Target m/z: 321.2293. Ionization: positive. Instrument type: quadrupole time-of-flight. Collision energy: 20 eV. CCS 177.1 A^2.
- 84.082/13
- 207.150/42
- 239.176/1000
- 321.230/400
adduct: [M+H]+
formula: C17H28N4O2
smiles: COC1CCCCC1NC(=O)N1CCCC1Cn1ccnc1C
name: N-[(1S,2S)-2-methoxycyclohexyl]-2-[(2-methyl-1H-imidazol-1-yl)methyl]pyrrolidine-1-carboxamide
